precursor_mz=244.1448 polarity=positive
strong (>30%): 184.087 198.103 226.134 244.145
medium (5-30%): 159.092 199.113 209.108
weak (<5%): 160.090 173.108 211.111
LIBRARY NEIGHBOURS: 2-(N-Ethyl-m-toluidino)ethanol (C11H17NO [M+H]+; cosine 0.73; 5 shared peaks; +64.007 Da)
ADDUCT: [M+H]+
NEUTRAL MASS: 243.1372
FORMULA: C14H17N3O
PRECURSOR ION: C14H18N3O+
FRAGMENTS: 226.134 C14H16N3+, 209.108 C14H13N2+, 198.103 C12H12N3+, 184.087 C11H10N3+
SMILES: c1(NC2(C(C)O)CC2)ncnc2ccc(C)cc12
INSTRUMENT: Bruker timsTOF Pro 2
COLLISION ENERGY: 20 eV
CCS: 159.1
